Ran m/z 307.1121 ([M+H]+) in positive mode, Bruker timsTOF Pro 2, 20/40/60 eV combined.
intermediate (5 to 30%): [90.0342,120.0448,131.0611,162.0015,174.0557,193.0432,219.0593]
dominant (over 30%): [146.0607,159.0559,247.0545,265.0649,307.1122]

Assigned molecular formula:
C15H18N2O3S
Which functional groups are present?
ester, thioether, benzene ring, pyrimidine
Enter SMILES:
CCCOC(=O)C(C)Sc1nc2ccccc2c(=O)n1C
